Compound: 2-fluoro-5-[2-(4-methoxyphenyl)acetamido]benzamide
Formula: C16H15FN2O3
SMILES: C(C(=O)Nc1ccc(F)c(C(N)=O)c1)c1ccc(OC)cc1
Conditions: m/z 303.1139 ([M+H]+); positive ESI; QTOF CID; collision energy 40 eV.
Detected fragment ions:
pk 77.0388 5 | pk 83.0293 2 | pk 91.0546 4 | pk 110.0402 11 | pk 112.0559 10 | pk 121.0653 100 | pk 138.0355 12 | pk 199.0796 3 | pk 210.0921 2 | pk 215.0738 3 | pk 286.0872 9
Collision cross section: 175.1
